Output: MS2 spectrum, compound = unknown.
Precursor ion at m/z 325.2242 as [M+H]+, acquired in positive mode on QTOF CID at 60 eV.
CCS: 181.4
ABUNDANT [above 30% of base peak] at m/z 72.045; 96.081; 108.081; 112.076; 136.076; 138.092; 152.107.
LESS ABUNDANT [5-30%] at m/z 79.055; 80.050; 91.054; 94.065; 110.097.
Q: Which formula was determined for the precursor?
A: C16H29N4O3+
Q: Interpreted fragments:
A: 136.076 C8H10NO+; 112.076 C6H10NO+; 96.081 C6H10N+
Q: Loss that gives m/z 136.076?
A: C8H19N3O2
Q: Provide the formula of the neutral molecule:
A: C16H28N4O3
Q: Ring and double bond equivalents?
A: 5
Q: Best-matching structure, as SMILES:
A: CC(C)Cc1noc(CN2CCCC(O)(CC(=O)N(C)C)C2)n1
Q: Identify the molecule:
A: 2-(3-hydroxy-1-{[3-(2-methylpropyl)-1,2,4-oxadiazol-5-yl]methyl}piperidin-3-yl)-N,N-dimethylacetamide
